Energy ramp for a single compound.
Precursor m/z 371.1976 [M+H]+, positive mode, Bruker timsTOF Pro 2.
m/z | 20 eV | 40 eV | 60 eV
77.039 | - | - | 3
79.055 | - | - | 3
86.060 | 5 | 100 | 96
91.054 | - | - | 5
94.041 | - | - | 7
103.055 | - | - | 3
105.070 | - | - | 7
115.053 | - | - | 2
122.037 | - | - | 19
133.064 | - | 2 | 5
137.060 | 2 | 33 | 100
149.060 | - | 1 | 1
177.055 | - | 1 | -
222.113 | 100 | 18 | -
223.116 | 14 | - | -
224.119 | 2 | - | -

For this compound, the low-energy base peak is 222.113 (C12H16NO3+) and the high-energy base peak is 137.060 (C8H9O2+).
Q: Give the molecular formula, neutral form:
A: C21H26N2O4
Q: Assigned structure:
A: c1(OC)cc(CNC2c3ccccc3CC2O)ccc1OCC(=O)NCC
